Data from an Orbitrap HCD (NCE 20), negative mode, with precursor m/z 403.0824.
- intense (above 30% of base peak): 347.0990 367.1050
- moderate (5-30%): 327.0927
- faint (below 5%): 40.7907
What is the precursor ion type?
[M+Cl]-
What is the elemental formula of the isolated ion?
C13H19ClF3N4O3S-
Product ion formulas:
367.1050 C13H18F3N4O3S-; 347.0990 C13H17F2N4O3S-; 327.0927 C13H16FN4O3S-
Provide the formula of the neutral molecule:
C13H19F3N4O3S
Equivalents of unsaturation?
5
SMILES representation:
Cc1nn(CC(F)(F)F)cc1C(=O)N1CCCC(CS(N)(=O)=O)C1
